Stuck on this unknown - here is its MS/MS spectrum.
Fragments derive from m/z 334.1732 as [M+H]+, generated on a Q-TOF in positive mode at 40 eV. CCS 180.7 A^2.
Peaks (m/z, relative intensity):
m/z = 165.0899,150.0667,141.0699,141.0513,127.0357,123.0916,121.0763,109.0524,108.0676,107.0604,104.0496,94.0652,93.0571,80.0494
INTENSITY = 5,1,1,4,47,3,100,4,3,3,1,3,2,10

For [M+H]+ the neutral molecule weighs 334.1732 - 1.0073 = 333.1659.
Formula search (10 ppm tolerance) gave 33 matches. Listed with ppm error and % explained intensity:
C13H27N5OS2 +0.7 ppm, 94%
C15H22F3N3O2 -1.5 ppm, 97%
C18H21F2N3O +2.0 ppm, 98%
C11H18F3N9 +6.6 ppm, 93%
C15H25F2N3OS -8.2 ppm, 97%
C18H21F2N3O (+2.0 ppm, RDBE 9) gives the best fit to the product ions.
Consistent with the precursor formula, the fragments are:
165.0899 C8H11N3O+, loss of C10H11F2
127.0357 C7H5F2+, loss of C11H17N3O
121.0763 C7H9N2+, loss of C11H13F2NO
109.0524 C6H7NO+, loss of C12H15F2N2
80.0494 C5H6N+, loss of C13H16F2N2O
Matched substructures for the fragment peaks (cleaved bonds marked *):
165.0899 *NC(=O)N(C)Cc1ccncc1
127.0357 *C(*)c1ccc(F)cc1F
121.0763 *N(C)Cc1ccncc1
80.0494 *c1ccncc1
Verdict: 1-[1-(2,4-difluorophenyl)-2-methylpropyl]-3-methyl-3-[(pyridin-4-yl)methyl]urea, formula C18H21F2N3O, SMILES CC(C)C(NC(=O)N(C)Cc1ccncc1)c1ccc(F)cc1F.
